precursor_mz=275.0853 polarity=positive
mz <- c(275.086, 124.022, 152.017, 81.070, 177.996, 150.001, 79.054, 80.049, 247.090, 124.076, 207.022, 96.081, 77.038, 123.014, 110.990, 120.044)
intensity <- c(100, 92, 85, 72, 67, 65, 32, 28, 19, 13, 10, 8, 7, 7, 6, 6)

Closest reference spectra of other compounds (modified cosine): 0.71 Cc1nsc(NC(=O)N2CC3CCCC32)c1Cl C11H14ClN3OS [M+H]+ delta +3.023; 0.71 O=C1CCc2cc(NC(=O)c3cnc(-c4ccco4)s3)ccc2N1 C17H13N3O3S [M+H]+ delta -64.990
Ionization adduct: [M+H]+
Formulas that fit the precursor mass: C14H14N2O2S (+1.6 ppm), C8H20Cl2N4S (-2.0 ppm), C8H19ClN2O4S (+9.6 ppm); 40 CHNOPSFCl formulas within 10 ppm
Which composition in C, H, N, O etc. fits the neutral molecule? C14H14N2O2S
Ion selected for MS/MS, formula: C14H15N2O2S+
Assigned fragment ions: 152.017 C7H6NOS+; 124.022 C6H6NS+; 81.070 C6H9+
Product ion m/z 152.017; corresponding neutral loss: C7H9NO
Connectivity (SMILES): O=C(c1cnc(-c2ccco2)s1)N1CC2CCC1C2
Can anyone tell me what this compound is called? 2-[2-(furan-2-yl)-1,3-thiazole-5-carbonyl]-2-azabicyclo[2.2.1]heptane
Which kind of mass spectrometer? Bruker timsTOF Pro 2
CE: 40 eV
Collision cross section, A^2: 161.5
